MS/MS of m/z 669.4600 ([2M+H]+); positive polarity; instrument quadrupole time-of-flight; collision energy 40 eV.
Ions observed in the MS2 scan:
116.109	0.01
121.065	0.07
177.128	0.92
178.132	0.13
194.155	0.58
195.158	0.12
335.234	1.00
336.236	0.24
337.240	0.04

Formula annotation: C19H30N2O3. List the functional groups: alcohol; urea; benzene ring. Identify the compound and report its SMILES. CC(C)COc1ccc(CCNC(=O)NC2CCC(O)CC2)cc1.
